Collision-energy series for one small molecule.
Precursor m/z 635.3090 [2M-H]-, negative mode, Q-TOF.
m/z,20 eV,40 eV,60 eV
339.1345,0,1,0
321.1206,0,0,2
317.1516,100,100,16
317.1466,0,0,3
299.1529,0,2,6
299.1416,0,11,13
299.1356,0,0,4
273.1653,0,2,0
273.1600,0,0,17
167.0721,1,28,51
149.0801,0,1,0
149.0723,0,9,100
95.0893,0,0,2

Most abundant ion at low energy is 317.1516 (C17H21N2O4-); at high energy it is 149.0723 (C8H9N2O-).
Fragments	317.1516 C17H21N2O4-, 299.1416 C17H19N2O3-, 273.1600 C16H21N2O2-, 167.0721 C9H11O3-, 149.0723 C8H9N2O-
Formula	C17H22N2O4
Smiles	CC(=O)Nc1ccc(NC(=O)CC2(C(=O)O)CCCCC2)cc1
